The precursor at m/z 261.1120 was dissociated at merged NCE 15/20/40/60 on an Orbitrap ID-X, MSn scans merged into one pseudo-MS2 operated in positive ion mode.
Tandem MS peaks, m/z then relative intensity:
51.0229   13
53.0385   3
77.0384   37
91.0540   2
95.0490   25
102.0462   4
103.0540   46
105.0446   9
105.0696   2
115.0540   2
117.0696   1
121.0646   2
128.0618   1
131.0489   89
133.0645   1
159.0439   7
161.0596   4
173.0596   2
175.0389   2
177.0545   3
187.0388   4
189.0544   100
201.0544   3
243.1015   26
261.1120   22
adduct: [M+H]+
neutral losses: H2O (water) to 243.1015
formula: C15H16O4
smiles: CC1(C)OC1Cc1c(OC)ccc2ccc(=O)oc12
name: Meranzin
